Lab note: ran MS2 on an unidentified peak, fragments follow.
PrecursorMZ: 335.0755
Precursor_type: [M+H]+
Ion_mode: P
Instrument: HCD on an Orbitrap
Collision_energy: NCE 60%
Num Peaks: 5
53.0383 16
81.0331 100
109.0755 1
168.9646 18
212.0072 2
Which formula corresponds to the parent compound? C16H19BrN2O. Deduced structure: Brc1ccccc1CN1CCN(Cc2ccco2)CC1.
